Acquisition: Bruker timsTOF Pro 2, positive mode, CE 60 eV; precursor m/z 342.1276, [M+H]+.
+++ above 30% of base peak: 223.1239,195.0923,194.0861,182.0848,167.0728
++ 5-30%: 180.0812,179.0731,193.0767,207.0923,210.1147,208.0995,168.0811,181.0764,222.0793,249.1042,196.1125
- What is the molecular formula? C18H19N3O2S
- Structure, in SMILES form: CCn1c2ccccc2c2cc(NC(=O)CSCC(N)=O)ccc21
